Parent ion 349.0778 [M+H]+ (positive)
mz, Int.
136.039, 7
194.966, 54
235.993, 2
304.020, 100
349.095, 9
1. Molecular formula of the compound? C17H17ClN2O2S
2. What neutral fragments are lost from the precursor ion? C2H7N (dimethylamine or ethylamine) to 304.020
3. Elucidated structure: CN(C)C(CNC(=O)c1sc2ccccc2c1Cl)c1ccco1
4. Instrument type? Orbitrap ID-X
5. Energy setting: NCE 20
